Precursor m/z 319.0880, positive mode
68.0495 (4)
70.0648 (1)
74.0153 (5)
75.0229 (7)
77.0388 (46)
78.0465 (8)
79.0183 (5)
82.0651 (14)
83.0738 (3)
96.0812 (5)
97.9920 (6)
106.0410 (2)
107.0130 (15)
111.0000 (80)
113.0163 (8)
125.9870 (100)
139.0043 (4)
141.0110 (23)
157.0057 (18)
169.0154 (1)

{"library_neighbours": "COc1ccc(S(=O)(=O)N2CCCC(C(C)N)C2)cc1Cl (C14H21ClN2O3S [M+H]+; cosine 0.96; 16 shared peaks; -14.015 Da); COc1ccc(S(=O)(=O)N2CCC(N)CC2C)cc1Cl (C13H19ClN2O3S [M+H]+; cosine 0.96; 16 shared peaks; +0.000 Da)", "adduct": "[M+H]+", "candidate_formulas": "C13H19ClN2O3S (+0.7 ppm), C9H9F3N8O2 (+2.1 ppm), C9H19ClN2O8 (-7.1 ppm); 75 CHNOPSFCl formulas within 10 ppm", "formula": "C13H19ClN2O3S", "diagnostic_ions": "77.0388 = phenyl", "smiles": "CNCC1CCN(S(=O)(=O)c2ccc(OC)c(Cl)c2)C1", "instrument": "Bruker timsTOF Pro 2", "collision_energy": "60 eV", "ccs": "174.2"}
